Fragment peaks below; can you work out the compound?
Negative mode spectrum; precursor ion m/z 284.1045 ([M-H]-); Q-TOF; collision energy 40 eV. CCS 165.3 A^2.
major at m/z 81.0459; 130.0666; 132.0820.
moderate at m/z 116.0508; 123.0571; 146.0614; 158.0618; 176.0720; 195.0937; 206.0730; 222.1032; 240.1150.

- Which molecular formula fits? C15H15N3O3
- Candidate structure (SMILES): c1ccc2c(c1)C(CC(=O)O)CN2C(=O)c1n[nH]cc1C
